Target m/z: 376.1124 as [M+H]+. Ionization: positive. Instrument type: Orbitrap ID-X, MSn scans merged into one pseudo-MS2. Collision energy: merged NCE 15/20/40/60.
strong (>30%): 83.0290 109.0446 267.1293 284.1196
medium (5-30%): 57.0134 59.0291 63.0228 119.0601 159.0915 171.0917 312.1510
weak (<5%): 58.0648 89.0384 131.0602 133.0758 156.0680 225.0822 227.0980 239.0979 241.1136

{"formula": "C18H18FN3O3S", "diagnostic_ions": "109.0446 = fluorobenzyl", "smiles": "N(Cc1ccc(F)cc1)C(=O)CN1c2ccccc2N(C2CC2)S1(=O)=O"}
